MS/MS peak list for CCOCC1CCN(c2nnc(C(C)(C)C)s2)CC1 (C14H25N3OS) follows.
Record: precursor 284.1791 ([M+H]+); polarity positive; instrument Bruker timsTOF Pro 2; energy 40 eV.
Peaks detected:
strong (>30%): 141.0484 [C6H9N2S+] 170.0751 [C7H12N3S+] 238.1374 [C12H20N3S+] 284.1798 [C14H26N3OS+]
medium (5-30%): 114.0125 [C3H4N3S+] 184.0908 [C8H14N3S+] 268.1480 [C13H22N3OS+] 269.1551 [C13H23N3OS+]
CCS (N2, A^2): 171.3
